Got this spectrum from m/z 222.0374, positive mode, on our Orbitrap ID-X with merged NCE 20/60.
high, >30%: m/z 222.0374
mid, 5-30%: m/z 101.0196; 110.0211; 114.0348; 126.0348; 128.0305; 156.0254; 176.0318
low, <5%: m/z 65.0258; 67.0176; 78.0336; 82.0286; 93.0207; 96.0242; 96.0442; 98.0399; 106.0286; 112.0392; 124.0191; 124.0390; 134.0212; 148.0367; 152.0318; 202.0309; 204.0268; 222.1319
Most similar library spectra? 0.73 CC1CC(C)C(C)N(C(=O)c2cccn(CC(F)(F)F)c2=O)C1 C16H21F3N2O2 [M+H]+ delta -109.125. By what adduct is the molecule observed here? [M+H]+. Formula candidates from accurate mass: C8H6F3NO3 (+0.7 ppm), C5H11Cl2F2N3 (+1.4 ppm), C6H11N3O2S2 (+3.9 ppm), C5H7F4NO4 (-4.5 ppm); 6 CHNOPSFCl formulas within 5 ppm. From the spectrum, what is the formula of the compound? C8H6F3NO3. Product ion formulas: 176.0318 C7H5F3NO+, 156.0254 C7H4F2NO+, 148.0367 C6H5F3N+, 128.0305 C6H4F2N+, 96.0442 C5H6NO+. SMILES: O=C(O)c1cccn(CC(F)(F)F)c1=O.
